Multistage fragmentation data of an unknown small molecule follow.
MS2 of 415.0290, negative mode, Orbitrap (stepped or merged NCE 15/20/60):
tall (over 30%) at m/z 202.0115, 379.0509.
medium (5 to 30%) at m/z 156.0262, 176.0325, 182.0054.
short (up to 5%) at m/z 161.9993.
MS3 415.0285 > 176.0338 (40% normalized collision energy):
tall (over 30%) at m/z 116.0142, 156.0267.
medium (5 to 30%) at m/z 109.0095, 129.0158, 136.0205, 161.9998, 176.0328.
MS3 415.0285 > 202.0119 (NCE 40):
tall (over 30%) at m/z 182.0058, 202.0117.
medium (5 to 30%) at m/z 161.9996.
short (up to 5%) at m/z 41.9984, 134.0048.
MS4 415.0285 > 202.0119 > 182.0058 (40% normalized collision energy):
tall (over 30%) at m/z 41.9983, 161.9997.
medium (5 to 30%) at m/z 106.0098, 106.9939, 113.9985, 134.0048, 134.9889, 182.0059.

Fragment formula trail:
C15H10ClF6N2O3- -(C7H7ClF3NO)-> C8H3F3NO2- -(FH)-> C8H2F2NO2-
Adduct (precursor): [M+Cl]-. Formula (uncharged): C15H10F6N2O3. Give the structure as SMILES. O=C(Nc1cc(C(F)(F)F)ccc1O)Nc1cc(C(F)(F)F)ccc1O.
